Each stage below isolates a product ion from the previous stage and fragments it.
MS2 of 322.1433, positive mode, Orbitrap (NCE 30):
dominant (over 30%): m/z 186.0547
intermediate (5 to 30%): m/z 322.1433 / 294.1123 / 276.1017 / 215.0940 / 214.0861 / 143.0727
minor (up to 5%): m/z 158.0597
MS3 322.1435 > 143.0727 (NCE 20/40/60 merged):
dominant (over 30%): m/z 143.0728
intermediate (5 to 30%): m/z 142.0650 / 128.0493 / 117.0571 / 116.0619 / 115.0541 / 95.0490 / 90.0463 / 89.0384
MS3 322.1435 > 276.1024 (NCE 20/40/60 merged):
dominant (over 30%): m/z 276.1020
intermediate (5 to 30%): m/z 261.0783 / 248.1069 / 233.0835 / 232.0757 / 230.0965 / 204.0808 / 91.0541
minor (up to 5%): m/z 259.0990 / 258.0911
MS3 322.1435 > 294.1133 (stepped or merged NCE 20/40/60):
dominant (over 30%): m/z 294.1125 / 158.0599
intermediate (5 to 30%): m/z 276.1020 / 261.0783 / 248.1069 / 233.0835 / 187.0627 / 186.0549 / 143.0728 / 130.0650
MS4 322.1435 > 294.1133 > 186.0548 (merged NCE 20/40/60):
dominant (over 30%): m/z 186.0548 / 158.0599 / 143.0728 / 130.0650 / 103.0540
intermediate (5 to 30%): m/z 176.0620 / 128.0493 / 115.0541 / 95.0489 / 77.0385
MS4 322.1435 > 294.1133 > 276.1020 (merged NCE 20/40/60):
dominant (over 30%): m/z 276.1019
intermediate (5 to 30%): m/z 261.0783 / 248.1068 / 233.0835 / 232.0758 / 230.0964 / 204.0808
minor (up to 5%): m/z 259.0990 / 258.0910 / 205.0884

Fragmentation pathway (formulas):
C20H20NO3+ -(C10H11O3)-> C10H9N+
C20H20NO3+ -(C2H6O)-> C18H14NO2+
C20H20NO3+ -(C2H4)-> C18H16NO3+ -(C7H8O)-> C11H8NO2+
C20H20NO3+ -(C2H4)-> C18H16NO3+ -(H2O)-> C18H14NO2+
Name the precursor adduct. [M+H]+
Best-fit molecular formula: C20H19NO3
Structure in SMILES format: O(CC)C(=O)c1cc2ccccc2nc1COc1ccccc1C
